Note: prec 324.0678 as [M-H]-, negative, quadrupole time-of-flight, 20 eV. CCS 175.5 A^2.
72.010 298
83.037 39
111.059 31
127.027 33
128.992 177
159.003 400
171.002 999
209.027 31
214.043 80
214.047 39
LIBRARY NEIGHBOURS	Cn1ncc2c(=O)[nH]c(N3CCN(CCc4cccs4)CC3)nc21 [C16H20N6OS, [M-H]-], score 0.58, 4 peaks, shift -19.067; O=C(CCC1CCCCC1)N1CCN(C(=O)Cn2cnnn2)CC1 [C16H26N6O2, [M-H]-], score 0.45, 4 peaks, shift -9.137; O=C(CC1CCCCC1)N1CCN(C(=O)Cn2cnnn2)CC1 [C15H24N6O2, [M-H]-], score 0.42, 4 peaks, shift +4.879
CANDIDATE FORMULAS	C11H18ClFN3O3P (-2.3 ppm), C13H13ClFN5O2 (+2.8 ppm), C9H19Cl2F2N3O3 (-6.4 ppm); 76 CHNOPSFCl formulas within 10 ppm
FORMULA	C13H13ClFN5O2
PRECURSOR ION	C13H12ClFN5O2-
SMILES	O=C(Cn1cnnn1)N1CCOC(c2ccc(F)c(Cl)c2)C1
